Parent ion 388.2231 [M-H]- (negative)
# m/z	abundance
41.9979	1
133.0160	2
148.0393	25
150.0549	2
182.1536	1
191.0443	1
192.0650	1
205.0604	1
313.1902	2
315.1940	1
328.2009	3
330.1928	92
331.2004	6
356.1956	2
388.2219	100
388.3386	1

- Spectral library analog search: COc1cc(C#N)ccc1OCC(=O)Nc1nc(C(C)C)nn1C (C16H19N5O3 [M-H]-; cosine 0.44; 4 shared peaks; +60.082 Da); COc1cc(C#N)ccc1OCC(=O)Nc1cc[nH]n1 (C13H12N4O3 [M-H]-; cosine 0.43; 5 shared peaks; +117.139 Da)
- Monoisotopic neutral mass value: 389.2315
- Candidate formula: C21H31N3O4
- Which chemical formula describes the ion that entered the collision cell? C21H30N3O4-
- Rings/DBs: 8
- SMILES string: COc1cc(C=NNC(=O)C2CCC(C(C)(C)C)CC2)ccc1OCC(N)=O
- Which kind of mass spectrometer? Orbitrap ID-X
- CE: NCE 20%
